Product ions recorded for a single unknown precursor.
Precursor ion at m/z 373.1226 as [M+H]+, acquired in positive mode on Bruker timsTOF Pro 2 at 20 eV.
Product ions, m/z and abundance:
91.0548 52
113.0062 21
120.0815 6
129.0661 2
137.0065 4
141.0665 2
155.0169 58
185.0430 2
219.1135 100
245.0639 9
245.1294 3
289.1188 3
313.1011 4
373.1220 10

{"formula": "C19H20N2O4S", "smiles": "O=C(O)CC(NC(=O)C1CC(=O)N(Cc2ccccc2)C1)c1cccs1"}
